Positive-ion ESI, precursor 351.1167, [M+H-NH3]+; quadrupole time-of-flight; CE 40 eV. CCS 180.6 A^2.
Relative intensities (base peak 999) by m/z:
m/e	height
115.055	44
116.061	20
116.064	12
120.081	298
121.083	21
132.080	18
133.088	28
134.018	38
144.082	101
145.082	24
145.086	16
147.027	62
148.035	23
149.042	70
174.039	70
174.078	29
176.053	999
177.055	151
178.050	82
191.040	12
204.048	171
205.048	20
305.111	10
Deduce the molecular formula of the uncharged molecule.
C20H21N3O2S
Structural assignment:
Cc1sc(=O)n(CC(=O)N(C)c2ccc(CN)cc2)c1-c1ccccc1
So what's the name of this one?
N-[4-(aminomethyl)phenyl]-N-methyl-2-(5-methyl-2-oxo-4-phenyl-2,3-dihydro-1,3-thiazol-3-yl)acetamide
